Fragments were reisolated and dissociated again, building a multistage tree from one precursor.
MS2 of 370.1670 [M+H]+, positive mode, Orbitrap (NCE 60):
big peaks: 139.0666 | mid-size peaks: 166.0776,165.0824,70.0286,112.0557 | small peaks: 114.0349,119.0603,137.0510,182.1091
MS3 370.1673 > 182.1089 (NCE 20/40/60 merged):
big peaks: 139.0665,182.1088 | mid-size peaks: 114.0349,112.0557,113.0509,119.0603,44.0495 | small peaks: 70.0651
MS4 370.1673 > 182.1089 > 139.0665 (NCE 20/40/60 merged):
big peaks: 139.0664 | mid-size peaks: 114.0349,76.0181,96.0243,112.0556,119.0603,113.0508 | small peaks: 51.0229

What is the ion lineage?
C19H21FN5O2+ -(C10H8N2O2)-> C9H13FN3+ -(C2H5N)-> C7H8FN2+
Question: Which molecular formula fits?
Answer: C19H20FN5O2
Question: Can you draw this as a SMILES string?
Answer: O=C1NCCc2ccc(NC(=O)N3CCN(c4ncccc4F)CC3)cc21
